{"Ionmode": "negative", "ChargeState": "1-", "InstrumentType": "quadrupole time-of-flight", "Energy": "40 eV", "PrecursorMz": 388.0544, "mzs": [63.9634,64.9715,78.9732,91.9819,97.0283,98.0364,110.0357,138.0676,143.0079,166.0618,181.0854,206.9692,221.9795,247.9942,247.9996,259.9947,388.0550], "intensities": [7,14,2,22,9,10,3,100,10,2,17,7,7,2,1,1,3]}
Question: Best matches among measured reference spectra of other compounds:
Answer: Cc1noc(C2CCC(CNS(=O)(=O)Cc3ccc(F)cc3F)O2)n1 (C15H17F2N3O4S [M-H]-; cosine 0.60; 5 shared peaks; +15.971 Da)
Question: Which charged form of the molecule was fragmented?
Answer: [M-H]-
Question: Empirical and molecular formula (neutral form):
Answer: C15H17ClFN3O4S
Question: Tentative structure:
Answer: Cc1noc(C2CCC(CNS(=O)(=O)Cc3ccc(F)c(Cl)c3)O2)n1
